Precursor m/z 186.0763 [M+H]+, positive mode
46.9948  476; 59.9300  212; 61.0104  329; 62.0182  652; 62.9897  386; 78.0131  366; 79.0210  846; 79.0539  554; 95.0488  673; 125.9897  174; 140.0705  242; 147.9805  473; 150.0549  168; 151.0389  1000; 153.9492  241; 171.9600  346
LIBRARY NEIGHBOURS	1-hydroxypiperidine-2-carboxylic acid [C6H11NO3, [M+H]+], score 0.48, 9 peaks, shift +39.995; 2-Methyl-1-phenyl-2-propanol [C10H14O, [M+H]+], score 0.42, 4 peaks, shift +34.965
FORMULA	C8H11NO4
FRAGMENTS	151.0389 C8H7O3+; 95.0488 C6H7O+; 79.0539 C6H7+
RDBE	4
CLASS	Amino acids, peptides, and analogues
SMILES	C12CCC(N)(C(=O)O)C1C2C(=O)O
NAME	Eglumegad
INSTRUMENT	Orbitrap ID-X
COLLISION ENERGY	stepped or merged NCE 20/60
